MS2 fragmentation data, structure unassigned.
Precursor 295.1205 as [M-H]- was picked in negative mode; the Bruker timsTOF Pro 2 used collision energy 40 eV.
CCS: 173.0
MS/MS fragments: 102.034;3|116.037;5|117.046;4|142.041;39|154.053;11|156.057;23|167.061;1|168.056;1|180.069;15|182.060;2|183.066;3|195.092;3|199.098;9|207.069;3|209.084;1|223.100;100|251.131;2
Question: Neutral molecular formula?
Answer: C16H16N4O2
Question: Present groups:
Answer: carboxylic acid, benzene ring, pyrimidine
Question: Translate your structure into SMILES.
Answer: O=C(O)CCCc1nc2ccccc2c2nc(C3CC3)nn12
